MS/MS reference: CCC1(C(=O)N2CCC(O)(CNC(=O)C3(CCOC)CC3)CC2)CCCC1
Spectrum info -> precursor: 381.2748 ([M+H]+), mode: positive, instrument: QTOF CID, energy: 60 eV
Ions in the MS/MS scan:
strong (>30%): 85.0654 97.1023
medium (5-30%): 67.0547 69.0703 95.0500 96.0813 178.1233
weak (<5%): 65.0385 99.0806 112.0761 127.0753
CCS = 197.0
